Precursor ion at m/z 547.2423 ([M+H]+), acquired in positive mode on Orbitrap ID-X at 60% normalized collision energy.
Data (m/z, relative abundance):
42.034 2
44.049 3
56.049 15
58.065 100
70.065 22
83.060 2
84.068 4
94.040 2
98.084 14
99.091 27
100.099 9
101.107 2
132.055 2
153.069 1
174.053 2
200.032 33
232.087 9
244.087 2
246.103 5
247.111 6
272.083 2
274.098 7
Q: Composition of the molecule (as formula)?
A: C30H29F3N6O
Q: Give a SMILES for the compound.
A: CCc1ccc(C(=O)Nc2cc(CN3CCN(C)CC3)cc(C(F)(F)F)c2)cc1C#Cc1cnc2ccnn2c1
